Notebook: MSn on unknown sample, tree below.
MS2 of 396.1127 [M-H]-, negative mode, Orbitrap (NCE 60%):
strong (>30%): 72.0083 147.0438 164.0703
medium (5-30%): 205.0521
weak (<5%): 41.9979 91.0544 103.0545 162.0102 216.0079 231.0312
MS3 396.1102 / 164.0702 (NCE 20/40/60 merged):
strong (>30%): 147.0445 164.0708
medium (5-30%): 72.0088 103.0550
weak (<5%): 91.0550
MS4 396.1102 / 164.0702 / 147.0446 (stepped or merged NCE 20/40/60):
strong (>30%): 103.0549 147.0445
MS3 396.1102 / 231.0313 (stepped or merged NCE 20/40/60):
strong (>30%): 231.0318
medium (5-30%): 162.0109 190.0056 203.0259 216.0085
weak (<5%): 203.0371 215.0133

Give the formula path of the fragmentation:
C21H19ClN3O3-, minus C9H11NO2 gives C12H8ClN2O-
1. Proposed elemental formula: C21H20ClN3O3
2. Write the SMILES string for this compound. O=C(O)C(Cc1ccccc1)NC(=O)Cc1c(-c2ccc(Cl)cc2)n[nH]c1C
